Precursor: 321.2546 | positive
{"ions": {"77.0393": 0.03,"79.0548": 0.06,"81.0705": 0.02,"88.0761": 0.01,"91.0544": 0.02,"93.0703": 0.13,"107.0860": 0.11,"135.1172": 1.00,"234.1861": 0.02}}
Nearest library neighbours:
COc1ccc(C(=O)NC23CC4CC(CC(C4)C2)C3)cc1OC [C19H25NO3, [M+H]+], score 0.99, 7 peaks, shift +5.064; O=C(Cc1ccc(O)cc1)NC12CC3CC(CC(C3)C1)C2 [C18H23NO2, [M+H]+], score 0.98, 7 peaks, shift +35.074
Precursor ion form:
[M+H]+
Which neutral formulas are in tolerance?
C17H37O3P (-2.2 ppm), C19H32N2O2 (+3.0 ppm), C12H29FN8O (+7.8 ppm), C24H32 (-9.6 ppm); 10 CHNOPSFCl formulas within 10 ppm
Write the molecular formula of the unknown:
C19H32N2O2
Can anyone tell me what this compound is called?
N-[2-methyl-2-(morpholin-4-yl)propyl]adamantane-1-carboxamide
Enter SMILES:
CC(C)(CNC(=O)C12CC3CC(CC(C3)C1)C2)N1CCOCC1
Instrument:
Bruker timsTOF Pro 2
Energy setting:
60 eV
CCS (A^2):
179.2
